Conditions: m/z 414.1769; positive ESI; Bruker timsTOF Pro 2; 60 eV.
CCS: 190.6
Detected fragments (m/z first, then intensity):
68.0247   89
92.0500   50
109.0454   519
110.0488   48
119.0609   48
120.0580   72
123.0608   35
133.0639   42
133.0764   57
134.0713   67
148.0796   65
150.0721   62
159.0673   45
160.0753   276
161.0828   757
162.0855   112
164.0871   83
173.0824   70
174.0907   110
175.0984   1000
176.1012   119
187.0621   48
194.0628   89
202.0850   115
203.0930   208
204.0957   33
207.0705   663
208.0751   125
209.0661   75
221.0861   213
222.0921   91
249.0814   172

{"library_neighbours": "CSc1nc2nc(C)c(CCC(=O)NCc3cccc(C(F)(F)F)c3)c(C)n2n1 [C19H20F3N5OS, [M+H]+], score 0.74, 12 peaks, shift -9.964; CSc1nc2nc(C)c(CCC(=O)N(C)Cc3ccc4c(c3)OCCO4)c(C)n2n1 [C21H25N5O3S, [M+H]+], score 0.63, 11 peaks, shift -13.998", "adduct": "[M+H]+", "formula": "C21H24FN5OS", "fragments": "221.0861 C10H13N4S+, 203.0930 C10H11N4O+, 202.0850 C10H10N4O+, 175.0984 C9H11N4+, 174.0907 C11H12NO+, 164.0871 C10H11FN+, 160.0753 C10H10NO+, 109.0454 C7H6F+", "smiles": "CSc1nc2nc(C)c(CCC(=O)N(Cc3ccccc3F)C3CC3)c(C)n2n1"}
